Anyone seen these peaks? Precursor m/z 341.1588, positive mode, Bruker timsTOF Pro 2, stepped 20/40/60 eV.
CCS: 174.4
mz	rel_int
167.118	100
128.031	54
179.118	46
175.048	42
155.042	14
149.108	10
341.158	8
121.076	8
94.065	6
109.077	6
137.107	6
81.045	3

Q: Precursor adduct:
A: [M+H]+
Q: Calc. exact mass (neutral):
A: 340.1511
Q: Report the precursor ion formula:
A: C16H20F3N4O+
Q: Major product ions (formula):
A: 179.118 C10H15N2O+, 167.118 C9H15N2O+, 128.031 C6H4F2N+
Q: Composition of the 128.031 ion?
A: C6H4F2N+
Q: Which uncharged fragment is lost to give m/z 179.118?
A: C6H5F3N2
Q: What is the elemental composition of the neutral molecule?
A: C16H19F3N4O
Q: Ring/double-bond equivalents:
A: 8
Q: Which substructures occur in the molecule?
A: pyridine, pyrazole, trifluoromethyl
Q: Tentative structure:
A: C1(c2cnn(CC)c2)OCCC1CNc1ncccc1C(F)(F)F
Q: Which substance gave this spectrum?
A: rac-N-{[(2R,3S)-2-(1-ethyl-1H-pyrazol-4-yl)oxolan-3-yl]methyl}-3-(trifluoromethyl)pyridin-2-amine
